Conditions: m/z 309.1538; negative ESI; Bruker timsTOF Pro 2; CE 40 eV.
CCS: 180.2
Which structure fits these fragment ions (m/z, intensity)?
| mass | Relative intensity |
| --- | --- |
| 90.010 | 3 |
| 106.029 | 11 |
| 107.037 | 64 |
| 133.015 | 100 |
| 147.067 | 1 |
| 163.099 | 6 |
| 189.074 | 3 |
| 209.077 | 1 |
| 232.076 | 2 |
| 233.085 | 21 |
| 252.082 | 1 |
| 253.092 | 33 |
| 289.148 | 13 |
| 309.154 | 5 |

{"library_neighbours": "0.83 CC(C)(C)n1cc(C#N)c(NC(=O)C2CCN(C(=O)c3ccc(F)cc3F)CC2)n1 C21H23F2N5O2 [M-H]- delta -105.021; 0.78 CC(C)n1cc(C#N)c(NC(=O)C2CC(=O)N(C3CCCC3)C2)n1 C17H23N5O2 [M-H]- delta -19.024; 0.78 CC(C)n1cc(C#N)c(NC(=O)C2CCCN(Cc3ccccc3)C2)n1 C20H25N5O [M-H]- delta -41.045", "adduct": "[M-H]-", "candidate_formulas": "C15H20F2N4O (+1.8 ppm), C9H22N6O6 (+3.2 ppm), C15H23FN4S (-5.4 ppm), C8H17F3N10 (+6.8 ppm), C14H30O3S2 (-8.3 ppm); 26 CHNOPSFCl formulas within 10 ppm", "formula": "C15H20F2N4O", "fragments": "289.148 C15H18FN4O-, 253.092 C11H11F2N4O-, 233.085 C11H10FN4O-, 133.015 C5HN4O-, 107.037 C4H3N4-", "smiles": "CC(C)(C)n1cc(C#N)c(NC(=O)C2CCC(F)(F)CC2)n1"}
